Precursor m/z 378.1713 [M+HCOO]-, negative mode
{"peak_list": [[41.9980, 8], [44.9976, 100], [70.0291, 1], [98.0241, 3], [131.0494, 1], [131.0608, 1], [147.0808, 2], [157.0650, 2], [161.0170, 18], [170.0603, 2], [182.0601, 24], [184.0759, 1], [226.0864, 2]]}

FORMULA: C22H23NO2
FRAGMENTS: 41.9980 CNO-
GROUPS: amide, alcohol, benzene ring
SMILES: CC(O)(CCc1ccccc1)CNC(=O)c1cccc2ccccc12
INSTRUMENT: Orbitrap ID-X
COLLISION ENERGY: NCE 60%
